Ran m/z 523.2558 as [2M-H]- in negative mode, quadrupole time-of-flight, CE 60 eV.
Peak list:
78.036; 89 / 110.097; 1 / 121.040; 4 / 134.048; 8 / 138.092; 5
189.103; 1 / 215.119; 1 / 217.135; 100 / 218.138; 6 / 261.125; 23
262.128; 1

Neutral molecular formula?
C14H18N2O3
Annotate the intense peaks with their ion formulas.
261.125 C14H17N2O3-; 217.135 C13H17N2O-; 78.036 C5H4N-
Suggested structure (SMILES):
O=C(O)CC1CCCN(C(=O)c2ccncc2)CC1
